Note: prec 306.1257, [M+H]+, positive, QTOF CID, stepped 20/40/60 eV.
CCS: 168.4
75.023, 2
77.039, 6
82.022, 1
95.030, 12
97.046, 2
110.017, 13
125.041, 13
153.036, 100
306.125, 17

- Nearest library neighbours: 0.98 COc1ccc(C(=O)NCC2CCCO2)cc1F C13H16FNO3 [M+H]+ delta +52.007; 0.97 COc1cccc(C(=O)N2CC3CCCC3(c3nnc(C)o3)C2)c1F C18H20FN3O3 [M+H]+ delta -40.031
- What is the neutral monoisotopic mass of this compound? 305.1176
- Molecular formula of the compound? C15H16FN3O3
- MS2 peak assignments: 153.036 C8H6FO2+; 125.041 C7H6FO+; 95.030 C6H4F+
- SMILES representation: COc1cccc(C(=O)N2CCC(c3nc(C)no3)C2)c1F
